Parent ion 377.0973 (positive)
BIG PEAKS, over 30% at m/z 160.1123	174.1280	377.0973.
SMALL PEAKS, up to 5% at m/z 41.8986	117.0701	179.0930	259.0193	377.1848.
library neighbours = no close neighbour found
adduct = [M+H]+
formula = C17H21BrN4O
precursor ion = C17H22BrN4O+
fragments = 259.0193 C8H12BrN4O+, 174.1280 C12H16N+, 160.1123 C11H14N+
smiles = CN1CC(Nc2cnn(C)c(=O)c2Br)CC(c2ccccc2)C1
instrument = Orbitrap ID-X
collision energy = NCE 20%
